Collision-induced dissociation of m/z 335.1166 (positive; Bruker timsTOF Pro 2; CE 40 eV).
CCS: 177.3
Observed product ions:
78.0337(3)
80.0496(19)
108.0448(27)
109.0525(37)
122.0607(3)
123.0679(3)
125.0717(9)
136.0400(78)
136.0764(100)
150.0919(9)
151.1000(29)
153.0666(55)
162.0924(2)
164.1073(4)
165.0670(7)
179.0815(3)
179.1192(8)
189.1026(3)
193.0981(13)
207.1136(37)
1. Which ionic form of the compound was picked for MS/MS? [M+H]+
2. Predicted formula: C17H19ClN2O3
3. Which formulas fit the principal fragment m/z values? 153.0666 C7H9N2O2+, 136.0764 C8H10NO+, 136.0400 C7H6NO2+
4. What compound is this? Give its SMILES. CCC(CNC(=O)c1ccn(C)c(=O)c1)Oc1ccccc1Cl
